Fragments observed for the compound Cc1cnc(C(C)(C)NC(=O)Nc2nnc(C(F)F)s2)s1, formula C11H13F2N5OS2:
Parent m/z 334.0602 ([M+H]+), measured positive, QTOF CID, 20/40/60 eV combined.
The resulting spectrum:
strong (>30%): 140.0535
medium (5-30%): 73.0113 183.0591
weak (<5%): 100.0221
